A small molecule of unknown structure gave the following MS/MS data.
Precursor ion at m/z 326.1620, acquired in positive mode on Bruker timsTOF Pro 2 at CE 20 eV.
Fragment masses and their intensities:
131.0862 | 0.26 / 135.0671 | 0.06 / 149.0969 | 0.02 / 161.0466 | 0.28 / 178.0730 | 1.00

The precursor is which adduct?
[M+H]+
Best-fit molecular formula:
C17H19N5O2
Any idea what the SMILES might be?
O=C(Nc1nc2ccccn2n1)NC(CCCO)c1ccccc1
